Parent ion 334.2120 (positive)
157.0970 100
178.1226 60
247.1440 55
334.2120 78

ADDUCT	[M+H]+
FORMULA	C18H27N3O3
FRAGMENTS	247.1440 C14H19N2O2+; 178.1226 C11H16NO+; 157.0970 C7H13N2O2+
SMILES	O=C(NCCN1CCOCC1)N1CCCOC(c2ccccc2)C1
INSTRUMENT	Orbitrap ID-X
COLLISION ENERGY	NCE 20%
